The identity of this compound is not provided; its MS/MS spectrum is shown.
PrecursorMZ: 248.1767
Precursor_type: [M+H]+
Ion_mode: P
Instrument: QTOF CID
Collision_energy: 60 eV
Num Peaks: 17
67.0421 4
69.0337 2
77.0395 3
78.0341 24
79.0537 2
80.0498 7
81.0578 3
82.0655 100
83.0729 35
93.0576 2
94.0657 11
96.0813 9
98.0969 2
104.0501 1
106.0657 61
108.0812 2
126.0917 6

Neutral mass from [M+H]+: 248.1767 - 1.0073 = 247.1694 Da.
Within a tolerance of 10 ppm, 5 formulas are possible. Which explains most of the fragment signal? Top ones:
C11H22FN3O2 -0.7 ppm, 60%
C12H26NO2P -2.8 ppm, 59%
C14H21N3O +3.9 ppm, 100%
Since C14H21N3O explains more fragment intensity than any rival, it was chosen (+3.9 ppm, RDBE 6).
With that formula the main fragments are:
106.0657 C7H8N+, loss of C7H14N2O
94.0657 C6H8N+, loss of C8H14N2O
83.0729 C5H9N+, loss of C9H13N2O
82.0655 C5H8N+, loss of C9H14N2O
78.0341 C5H4N+, loss of C9H18N2O
On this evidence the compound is 2-(1-methylpyrrolidin-3-yl)-N-[2-(pyridin-2-yl)ethyl]acetamide (C14H21N3O), SMILES N(CCc1ccccn1)C(=O)CC1CCN(C)C1.
